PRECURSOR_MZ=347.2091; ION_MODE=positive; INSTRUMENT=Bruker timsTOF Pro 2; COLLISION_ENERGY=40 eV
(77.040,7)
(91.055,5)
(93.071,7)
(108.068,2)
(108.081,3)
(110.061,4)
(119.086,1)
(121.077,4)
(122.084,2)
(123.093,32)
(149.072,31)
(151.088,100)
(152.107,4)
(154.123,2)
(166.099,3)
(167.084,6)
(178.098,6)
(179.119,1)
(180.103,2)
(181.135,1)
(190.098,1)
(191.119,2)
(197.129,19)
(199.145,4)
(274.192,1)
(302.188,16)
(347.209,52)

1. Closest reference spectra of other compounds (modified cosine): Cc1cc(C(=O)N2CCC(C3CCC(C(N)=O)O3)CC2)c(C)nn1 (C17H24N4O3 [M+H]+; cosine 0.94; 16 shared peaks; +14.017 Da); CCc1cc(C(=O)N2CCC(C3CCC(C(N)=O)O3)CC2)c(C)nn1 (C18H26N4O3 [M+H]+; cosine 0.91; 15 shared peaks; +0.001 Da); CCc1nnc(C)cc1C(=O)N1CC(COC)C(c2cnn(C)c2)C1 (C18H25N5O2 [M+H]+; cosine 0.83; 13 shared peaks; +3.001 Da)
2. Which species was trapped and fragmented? [M+H]+
3. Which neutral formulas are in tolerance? C12H28F2N4O5 (-2.8 ppm), C18H26N4O3 (+3.8 ppm), C13H27ClN8O (+6.3 ppm), C23H26N2O (-7.8 ppm), C17H31ClF4 (-9.3 ppm); 28 CHNOPSFCl formulas within 10 ppm
4. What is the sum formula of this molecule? C18H26N4O3
5. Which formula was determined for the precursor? C18H27N4O3+
6. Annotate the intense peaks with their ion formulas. 151.088 C8H11N2O+; 149.072 C8H9N2O+; 123.093 C7H11N2+
7. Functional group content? amide, piperidine
8. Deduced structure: CCc1nnc(C)cc1C(=O)N1CCC(C2CCC(C(N)=O)O2)CC1
